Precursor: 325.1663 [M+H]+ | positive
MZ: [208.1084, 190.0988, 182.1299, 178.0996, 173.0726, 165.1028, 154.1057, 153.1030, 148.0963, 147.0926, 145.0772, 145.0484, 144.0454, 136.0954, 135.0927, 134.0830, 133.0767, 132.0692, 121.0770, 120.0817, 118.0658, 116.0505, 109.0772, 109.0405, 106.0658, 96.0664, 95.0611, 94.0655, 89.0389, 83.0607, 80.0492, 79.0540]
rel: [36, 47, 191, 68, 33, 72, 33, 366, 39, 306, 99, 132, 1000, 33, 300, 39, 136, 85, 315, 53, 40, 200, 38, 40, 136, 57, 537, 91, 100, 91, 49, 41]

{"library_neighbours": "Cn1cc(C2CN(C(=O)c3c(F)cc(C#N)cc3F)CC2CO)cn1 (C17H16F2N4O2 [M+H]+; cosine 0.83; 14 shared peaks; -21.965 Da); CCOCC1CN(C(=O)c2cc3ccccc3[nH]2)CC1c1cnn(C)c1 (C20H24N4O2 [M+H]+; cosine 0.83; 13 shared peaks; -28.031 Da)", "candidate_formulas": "C11H20N10S (-0.9 ppm), C18H20N4O2 (+1.2 ppm), C12H26Cl2N6 (-1.8 ppm), C15H24ClF3N2 (+3.1 ppm), C12H22F2N4O4 (-5.8 ppm); 34 CHNOPSFCl formulas within 10 ppm", "formula": "C18H20N4O2", "fragments": "182.1299 C9H16N3O+, 153.1030 C8H13N2O+, 147.0926 C9H11N2+, 144.0454 C9H6NO+, 135.0927 C8H11N2+, 121.0770 C7H9N2+, 116.0505 C8H6N+, 95.0611 C5H7N2+", "groups": "amide; alcohol; benzene ring; indole; pyrrolidine; pyrazole", "smiles": "c1cccc2[nH]c(C(=O)N3CC(CO)C(c4cnn(C)c4)C3)cc12", "instrument": "Bruker timsTOF Pro 2", "collision_energy": "40 eV", "ccs": "183.0"}
